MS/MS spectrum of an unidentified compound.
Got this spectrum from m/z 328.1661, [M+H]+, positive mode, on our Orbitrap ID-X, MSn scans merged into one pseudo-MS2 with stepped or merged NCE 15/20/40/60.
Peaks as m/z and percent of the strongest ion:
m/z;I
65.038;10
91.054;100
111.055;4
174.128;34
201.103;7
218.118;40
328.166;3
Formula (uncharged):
C18H21N3O3
Output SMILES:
Cc1nccc(OC2CCCN(C(=O)OCc3ccccc3)C2)n1
